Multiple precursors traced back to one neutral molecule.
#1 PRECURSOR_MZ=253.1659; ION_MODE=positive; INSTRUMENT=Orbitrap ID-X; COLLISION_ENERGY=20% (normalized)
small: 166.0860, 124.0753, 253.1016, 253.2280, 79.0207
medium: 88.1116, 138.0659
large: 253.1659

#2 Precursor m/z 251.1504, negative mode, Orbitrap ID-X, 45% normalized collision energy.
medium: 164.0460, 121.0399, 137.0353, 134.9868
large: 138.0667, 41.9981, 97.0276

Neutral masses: 252.1586 from 253.1659 as [M+H]+; 252.1577 from 251.1504 as [M-H]-.
FORMULA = C12H20N4O2
FRAGMENTS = from the [M+H]+ precursor, 138.0659 C6H8N3O+, 88.1116 C5H14N+
SMILES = CC(C)CCNC(=O)C1CCn2c(n[nH]c2=O)C1
